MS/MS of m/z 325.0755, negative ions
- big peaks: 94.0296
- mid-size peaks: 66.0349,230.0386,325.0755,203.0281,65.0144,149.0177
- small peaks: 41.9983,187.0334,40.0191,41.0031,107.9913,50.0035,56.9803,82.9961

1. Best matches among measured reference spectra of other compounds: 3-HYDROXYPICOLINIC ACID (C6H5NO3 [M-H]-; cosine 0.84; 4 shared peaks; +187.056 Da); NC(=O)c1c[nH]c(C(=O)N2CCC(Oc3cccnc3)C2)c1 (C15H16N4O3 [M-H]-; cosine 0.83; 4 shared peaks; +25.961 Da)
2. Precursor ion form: [M-H]-
3. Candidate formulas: C13H18ClF3N2S (-1.1 ppm), C15H18O6S (+1.1 ppm), C7H18Cl2F2N6O2 (-2.6 ppm), C16H14N4O2S (-3.0 ppm); 40 CHNOPSFCl formulas within 5 ppm
4. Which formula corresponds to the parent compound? C16H14N4O2S
5. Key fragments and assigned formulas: 230.0386 C11H8N3OS-, 203.0281 C10H7N2OS-, 94.0296 C5H4NO-, 66.0349 C4H4N-, 65.0144 C3HN2-
6. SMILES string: O=C(c1cc(-c2cccs2)[nH]n1)N1CC(Oc2cccnc2)C1
7. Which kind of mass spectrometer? Orbitrap ID-X, MSn scans merged into one pseudo-MS2
8. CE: stepped or merged NCE 20/30/40/60
